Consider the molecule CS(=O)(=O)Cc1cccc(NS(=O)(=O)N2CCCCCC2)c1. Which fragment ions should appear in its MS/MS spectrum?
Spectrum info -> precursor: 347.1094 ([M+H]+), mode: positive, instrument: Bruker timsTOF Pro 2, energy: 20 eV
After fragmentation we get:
m/z 98.0965, 18 "C6H12N+" / 106.0651, 17 "C7H8N+" / 186.1280, 7 / 203.1545, 27 / 267.1163, 100 "C13H19N2O2S+" / 347.1095, 66 "C14H23N2O4S2+"
CCS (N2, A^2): 168.5
